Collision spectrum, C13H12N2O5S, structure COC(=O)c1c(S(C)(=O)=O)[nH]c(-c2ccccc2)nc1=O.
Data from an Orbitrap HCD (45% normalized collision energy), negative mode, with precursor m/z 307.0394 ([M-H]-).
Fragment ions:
> 184.0633 | 100
> 206.0021 | 30
> 78.9853 | 29 = CH3O2S-
> 170.0477 | 23 = C10H6N2O-
> 307.0380 | 22 = C13H11N2O5S-
> 142.0529 | 13 = C9H6N2-
> 211.0503 | 8 = C12H7N2O2-
> 186.0427 | 7 = C10H6N2O2-
> 63.9618 | 6 = O2S-
> 41.9980 | 6 = CNO-
> 65.9979 | 6
> 95.0006 | 5
> 213.0296 | 4 = C11H5N2O3-
> 124.0034 | 4
> 198.0426 | 3
> 243.0763 | 3
> 216.0532 | 3 = C11H8N2O3-
> 227.0452 | 3 = C12H7N2O3-
> 158.0475 | 3
